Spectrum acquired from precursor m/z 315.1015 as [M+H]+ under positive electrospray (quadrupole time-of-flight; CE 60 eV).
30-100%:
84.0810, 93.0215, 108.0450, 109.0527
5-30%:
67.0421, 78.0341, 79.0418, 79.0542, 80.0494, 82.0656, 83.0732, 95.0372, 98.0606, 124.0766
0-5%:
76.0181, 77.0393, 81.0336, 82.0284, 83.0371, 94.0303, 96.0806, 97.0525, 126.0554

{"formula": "C13H18N2O5S", "smiles": "COc1cncc(S(=O)(=O)N2CCCCC2CC(=O)O)c1", "name": "2-{1-[(5-methoxypyridin-3-yl)sulfonyl]piperidin-2-yl}acetic acid"}
